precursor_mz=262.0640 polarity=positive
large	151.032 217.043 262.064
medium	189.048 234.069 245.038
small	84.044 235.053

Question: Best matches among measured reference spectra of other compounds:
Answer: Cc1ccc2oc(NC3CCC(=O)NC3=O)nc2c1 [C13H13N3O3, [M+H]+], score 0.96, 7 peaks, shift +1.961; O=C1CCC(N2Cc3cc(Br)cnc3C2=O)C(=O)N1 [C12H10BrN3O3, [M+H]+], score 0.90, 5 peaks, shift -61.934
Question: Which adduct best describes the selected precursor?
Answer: [M+H]+
Question: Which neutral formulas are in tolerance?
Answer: C10H13FNO4P (+0.4 ppm), C12H11N3O2S (-1.8 ppm), C6H10F3N3O5 (-2.0 ppm), C20H7N (-4.3 ppm); 17 CHNOPSFCl formulas within 5 ppm
Question: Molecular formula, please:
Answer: C12H11N3O2S
Question: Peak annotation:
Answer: 245.038 C12H9N2O2S+; 234.069 C11H12N3OS+; 217.043 C11H9N2OS+; 189.048 C10H9N2S+; 151.032 C7H7N2S+
Question: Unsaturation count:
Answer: 9
Question: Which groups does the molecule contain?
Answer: imide, benzene ring, thiazole
Question: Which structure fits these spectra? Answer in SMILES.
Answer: O=C1CCC(Nc2nc3ccccc3s2)C(=O)N1
Question: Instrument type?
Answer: Orbitrap ID-X
Question: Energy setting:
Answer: 20% (normalized)
